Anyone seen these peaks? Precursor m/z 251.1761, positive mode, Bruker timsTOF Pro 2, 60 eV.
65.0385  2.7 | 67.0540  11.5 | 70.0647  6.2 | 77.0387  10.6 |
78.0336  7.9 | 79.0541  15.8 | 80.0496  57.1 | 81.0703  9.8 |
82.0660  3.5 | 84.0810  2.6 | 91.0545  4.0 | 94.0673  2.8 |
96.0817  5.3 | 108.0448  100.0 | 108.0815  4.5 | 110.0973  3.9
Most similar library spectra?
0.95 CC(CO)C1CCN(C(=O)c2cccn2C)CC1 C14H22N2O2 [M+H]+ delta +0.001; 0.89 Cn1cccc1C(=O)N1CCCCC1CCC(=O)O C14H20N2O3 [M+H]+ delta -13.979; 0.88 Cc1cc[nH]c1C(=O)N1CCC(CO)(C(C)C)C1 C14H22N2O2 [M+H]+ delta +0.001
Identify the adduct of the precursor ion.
[M+H]+
Formulas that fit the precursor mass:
C7H22N8S (0.0 ppm), C14H22N2O2 (+2.8 ppm), C13H27ClO2 (-4.5 ppm), C9H23ClN6 (+6.2 ppm); 7 CHNOPSFCl formulas within 10 ppm
Which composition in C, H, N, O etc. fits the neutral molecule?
C14H22N2O2
For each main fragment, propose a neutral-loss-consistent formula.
108.0448 C6H6NO+, 81.0703 C6H9+, 80.0496 C5H6N+, 79.0541 C6H7+, 78.0336 C5H4N+, 77.0387 C6H5+, 70.0647 C4H8N+, 67.0540 C5H7+
List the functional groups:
amide, alcohol
What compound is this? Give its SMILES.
C(=O)(c1cccn1C)N1CCCC(CCO)CC1
State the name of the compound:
2-[1-(1-methyl-1H-pyrrole-2-carbonyl)azepan-4-yl]ethan-1-ol
